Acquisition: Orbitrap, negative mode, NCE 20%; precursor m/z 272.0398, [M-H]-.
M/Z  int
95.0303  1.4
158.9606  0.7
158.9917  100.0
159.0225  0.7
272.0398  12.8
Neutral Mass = 273.0471
Formula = C11H12FNO4S
Rdbe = 6
Smiles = O=C(O)C1CCCN1S(=O)(=O)c1ccc(F)cc1
